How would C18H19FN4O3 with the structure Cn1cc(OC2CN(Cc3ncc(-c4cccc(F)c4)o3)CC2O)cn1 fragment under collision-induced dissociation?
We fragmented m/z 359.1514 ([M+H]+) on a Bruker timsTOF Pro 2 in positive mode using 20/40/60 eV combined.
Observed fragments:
82.0662   356 C5H8N+
98.0608   85 C5H8NO+
99.0686   58
101.0393   73
121.0455   469
123.0248   34
176.0515   496 C10H7FNO+
196.1088   999
274.0995   25
359.1520   472 C18H20FN4O3+
CCS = 192.9
